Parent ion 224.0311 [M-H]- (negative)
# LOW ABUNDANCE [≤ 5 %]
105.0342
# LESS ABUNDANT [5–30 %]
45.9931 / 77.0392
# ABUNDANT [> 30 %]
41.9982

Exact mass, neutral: 225.0386. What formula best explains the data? C8H7N3O5. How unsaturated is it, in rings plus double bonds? 7. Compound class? Benzenoids > Benzene and substituted derivatives > Toluenes. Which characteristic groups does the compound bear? amide; nitro; benzene ring. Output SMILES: Cc1c(C(N)=O)cc([N+](=O)[O-])cc1[N+](=O)[O-]. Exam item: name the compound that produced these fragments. dinitolmide. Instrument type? Orbitrap ID-X. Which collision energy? NCE 60%.
